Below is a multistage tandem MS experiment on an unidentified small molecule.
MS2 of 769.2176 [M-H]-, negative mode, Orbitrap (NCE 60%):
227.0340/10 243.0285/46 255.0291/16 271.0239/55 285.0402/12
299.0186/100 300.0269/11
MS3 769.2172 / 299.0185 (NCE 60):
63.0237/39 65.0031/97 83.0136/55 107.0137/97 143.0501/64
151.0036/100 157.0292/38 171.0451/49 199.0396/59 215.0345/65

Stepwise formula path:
C34H41O20-, minus C19H34O13 gives C15H7O7-
1. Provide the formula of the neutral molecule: C34H42O20
2. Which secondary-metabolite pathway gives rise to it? Shikimates and Phenylpropanoids / Flavonoids
3. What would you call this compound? Typhaneoside
4. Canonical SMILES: COc1cc(-c2oc3cc(O)cc(O)c3c(=O)c2OC2OC(COC3OC(C)C(O)C(O)C3O)C(O)C(O)C2OC2OC(C)C(O)C(O)C2O)ccc1O
5. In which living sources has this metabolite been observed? Calendula officinalis
